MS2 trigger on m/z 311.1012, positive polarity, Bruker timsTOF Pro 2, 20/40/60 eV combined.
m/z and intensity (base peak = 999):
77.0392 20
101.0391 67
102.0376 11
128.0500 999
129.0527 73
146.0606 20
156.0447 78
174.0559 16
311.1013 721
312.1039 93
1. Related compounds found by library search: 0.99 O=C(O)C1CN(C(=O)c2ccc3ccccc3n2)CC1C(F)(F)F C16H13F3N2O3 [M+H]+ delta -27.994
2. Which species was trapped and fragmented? [M+H]+
3. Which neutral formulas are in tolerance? C9H19Cl2F3N4 (+0.1 ppm), C15H13F3N2O2 (+3.3 ppm), C9H15F5N2O4 (-4.1 ppm), C10H14ClF3N6 (+6.0 ppm), C12H22O5S2 (+9.9 ppm); 59 CHNOPSFCl formulas within 10 ppm
4. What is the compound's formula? C15H13F3N2O2
5. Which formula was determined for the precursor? C15H14F3N2O2+
6. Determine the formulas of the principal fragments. 156.0447 C10H6NO+; 128.0500 C9H6N+
7. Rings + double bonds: 9
8. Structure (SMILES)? O=C(c1ccc2ccccc2n1)N1CCC(O)(C(F)(F)F)C1
